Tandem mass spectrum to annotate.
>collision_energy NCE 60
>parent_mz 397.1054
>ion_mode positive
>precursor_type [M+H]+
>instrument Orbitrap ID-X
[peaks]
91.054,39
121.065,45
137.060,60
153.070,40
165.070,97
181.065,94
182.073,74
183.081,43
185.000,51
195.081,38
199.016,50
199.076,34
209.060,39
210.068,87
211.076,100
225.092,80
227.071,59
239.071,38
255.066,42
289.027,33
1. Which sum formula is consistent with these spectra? C18H21O8P
2. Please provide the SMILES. COc1ccc(C=Cc2cc(OC)c(OC)c(OC)c2)cc1OP(=O)(O)O
3. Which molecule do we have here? Fosbretabulin
